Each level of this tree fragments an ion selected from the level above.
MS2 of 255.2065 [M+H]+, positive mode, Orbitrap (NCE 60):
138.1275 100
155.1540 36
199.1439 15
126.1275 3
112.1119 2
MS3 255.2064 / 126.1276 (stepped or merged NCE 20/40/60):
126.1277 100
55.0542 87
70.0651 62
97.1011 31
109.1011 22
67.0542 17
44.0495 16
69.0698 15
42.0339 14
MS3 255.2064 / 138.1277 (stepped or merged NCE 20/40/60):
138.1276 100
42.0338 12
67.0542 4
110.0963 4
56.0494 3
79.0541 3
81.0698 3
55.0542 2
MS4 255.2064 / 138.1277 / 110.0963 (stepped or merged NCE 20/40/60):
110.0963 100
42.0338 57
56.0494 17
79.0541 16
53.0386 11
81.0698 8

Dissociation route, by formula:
C14H27N2O2+, minus C6H11NO2 gives C8H16N+
C14H27N2O2+, minus C5H11NO2 gives C9H16N+, minus C2H4 gives C7H12N+
1. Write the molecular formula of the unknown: C14H26N2O2
2. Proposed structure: CC(C)(C)OC(=O)N1CCC2(CCNCC2)CC1
